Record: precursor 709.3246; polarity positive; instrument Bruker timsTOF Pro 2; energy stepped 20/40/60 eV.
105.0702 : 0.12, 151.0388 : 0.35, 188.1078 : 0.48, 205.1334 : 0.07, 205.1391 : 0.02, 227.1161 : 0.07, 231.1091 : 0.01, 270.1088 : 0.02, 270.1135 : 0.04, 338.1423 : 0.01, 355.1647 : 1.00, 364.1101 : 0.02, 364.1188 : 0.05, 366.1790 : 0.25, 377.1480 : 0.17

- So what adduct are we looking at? [2M+H]+
- Mass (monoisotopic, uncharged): 354.1580
- From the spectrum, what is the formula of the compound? C20H22N2O4
- Which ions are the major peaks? 355.1647 C20H23N2O4+; 188.1078 C12H14NO+; 151.0388 C8H7O3+
- Structural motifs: amide, lactam, phenol, methoxy, benzene ring
- What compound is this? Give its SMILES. COc1cccc(C(=O)NCc2cccc(CN3CCCC3=O)c2)c1O
